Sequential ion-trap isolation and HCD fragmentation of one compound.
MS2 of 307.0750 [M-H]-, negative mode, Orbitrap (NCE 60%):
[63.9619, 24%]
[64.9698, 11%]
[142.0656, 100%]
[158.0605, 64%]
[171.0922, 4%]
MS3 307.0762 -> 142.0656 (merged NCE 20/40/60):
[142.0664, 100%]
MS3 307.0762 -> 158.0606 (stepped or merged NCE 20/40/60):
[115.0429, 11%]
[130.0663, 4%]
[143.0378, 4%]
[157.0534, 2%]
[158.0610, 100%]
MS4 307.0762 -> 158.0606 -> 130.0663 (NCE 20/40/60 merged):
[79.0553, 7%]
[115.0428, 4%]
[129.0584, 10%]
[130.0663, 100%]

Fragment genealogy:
C14H15N2O4S- -(C4H7NO4S)-> C10H8N-
1. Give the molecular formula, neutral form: C14H16N2O4S
2. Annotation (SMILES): Cc1cc(S(=O)(=O)N(C)C(C)C(=O)O)c2ncccc2c1
